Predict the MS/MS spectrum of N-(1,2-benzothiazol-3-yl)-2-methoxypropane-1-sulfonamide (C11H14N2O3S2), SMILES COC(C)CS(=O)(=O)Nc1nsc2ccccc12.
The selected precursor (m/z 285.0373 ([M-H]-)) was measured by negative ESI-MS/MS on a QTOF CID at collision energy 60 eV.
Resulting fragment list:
large (over 30%):
102.0357
medium (5 to 30%):
64.0071,115.0306,117.0465,120.9993,147.0032 [C7H3N2S-],148.0103 [C7H4N2S-]
small (up to 5%):
65.0156
